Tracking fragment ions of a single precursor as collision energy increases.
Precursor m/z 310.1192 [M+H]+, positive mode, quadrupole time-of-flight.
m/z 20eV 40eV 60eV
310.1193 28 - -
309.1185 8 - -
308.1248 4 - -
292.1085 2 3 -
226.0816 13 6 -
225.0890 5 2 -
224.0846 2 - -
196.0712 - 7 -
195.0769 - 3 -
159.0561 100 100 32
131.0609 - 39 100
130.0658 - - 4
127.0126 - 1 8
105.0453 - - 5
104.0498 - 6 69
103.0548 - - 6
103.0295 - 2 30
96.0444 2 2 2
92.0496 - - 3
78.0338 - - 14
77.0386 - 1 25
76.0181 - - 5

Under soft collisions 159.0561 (C9H7N2O+) leads; under hard collisions 131.0609 (C8H7N2+) leads.
FRAGMENTS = 159.0561 C9H7N2O+; 131.0609 C8H7N2+; 104.0498 C7H6N+; 77.0386 C6H5+
FORMULA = C17H15N3O3
SMILES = O=C(OC)c1ccc(NC(=O)c2cn3c(C)cccc3n2)cc1
